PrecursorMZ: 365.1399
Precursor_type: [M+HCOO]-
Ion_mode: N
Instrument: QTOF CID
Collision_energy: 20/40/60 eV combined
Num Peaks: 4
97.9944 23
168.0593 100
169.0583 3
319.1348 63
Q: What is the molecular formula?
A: C14H20N6OS
Q: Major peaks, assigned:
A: 319.1348 C14H19N6OS-; 168.0593 C7H10N3S-; 97.9944 C3H2N2S-
Q: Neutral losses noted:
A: CH2O2 (formic acid from the adduct) to 319.1348
Q: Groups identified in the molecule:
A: urea, piperazine, imidazole, thiazole
Q: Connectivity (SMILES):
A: c1(N2CCN(C(=O)NCCCn3ccnc3)CC2)nccs1
